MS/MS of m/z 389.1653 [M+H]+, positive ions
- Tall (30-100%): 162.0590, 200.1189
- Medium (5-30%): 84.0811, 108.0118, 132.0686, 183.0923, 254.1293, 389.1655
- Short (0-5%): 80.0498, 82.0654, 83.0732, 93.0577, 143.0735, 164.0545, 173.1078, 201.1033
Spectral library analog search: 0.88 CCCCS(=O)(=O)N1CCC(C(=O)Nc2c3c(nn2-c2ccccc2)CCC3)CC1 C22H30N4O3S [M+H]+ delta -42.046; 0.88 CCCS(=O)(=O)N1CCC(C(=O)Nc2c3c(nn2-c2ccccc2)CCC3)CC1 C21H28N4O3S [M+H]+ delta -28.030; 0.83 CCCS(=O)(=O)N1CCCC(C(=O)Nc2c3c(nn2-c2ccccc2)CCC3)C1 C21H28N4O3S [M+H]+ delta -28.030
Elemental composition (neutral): C19H24N4O3S
What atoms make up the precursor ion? C19H25N4O3S+
Which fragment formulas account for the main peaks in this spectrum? 254.1293 C15H16N3O+, 200.1189 C12H14N3+, 183.0923 C12H11N2+, 162.0590 C6H12NO2S+, 108.0118 C2H6NO2S+, 93.0577 C6H7N+, 84.0811 C5H10N+, 82.0654 C5H8N+
Which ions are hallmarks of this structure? 84.0811 = tetrahydropyridinium (piperidine type)
Identity: 1-methanesulfonyl-N-{2-phenyl-2H,4H,5H,6H-cyclopenta[c]pyrazol-3-yl}piperidine-4-carboxamide
Which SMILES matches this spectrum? CS(=O)(=O)N1CCC(C(=O)Nc2c3c(nn2-c2ccccc2)CCC3)CC1
Instrument: Bruker timsTOF Pro 2
Collision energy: 40 eV
Collision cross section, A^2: 187.1
